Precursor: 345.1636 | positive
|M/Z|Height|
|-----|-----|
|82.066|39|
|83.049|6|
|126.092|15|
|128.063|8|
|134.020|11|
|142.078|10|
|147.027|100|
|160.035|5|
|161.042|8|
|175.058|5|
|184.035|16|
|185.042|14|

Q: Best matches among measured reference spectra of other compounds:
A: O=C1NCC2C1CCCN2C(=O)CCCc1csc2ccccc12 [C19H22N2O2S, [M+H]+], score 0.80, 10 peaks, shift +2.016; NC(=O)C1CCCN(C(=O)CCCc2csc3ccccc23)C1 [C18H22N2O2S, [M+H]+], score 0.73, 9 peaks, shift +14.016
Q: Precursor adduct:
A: [M+H]+
Q: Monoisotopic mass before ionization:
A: 344.1558
Q: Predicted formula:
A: C19H24N2O2S
Q: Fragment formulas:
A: 184.035 C12H8S+; 147.027 C9H7S+; 82.066 C5H8N+
Q: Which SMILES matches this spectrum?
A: NC(=O)CC1CCN(C(=O)CCCc2csc3ccccc23)CC1
Q: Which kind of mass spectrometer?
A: Bruker timsTOF Pro 2
Q: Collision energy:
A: 60 eV
Q: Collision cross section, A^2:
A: 177.2
